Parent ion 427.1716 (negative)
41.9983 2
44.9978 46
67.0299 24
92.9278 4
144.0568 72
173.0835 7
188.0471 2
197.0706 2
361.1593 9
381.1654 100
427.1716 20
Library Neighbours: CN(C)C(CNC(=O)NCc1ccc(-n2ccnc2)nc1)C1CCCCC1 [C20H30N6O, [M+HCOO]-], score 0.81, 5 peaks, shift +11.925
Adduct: [M+HCOO]-
Neutral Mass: 382.1729
Formula: C17H21F3N6O
Fragments: 381.1654 C17H20F3N6O-, 361.1593 C17H19F2N6O-, 173.0835 C9H9N4-, 144.0568 C8H6N3-, 67.0299 C3H3N2-
Smiles: O=C(NCc1ccnc(-n2ccnc2)c1)NCC1CCN(CC(F)(F)F)C1
Instrument: Orbitrap ID-X
Collision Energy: NCE 15/20/60 merged
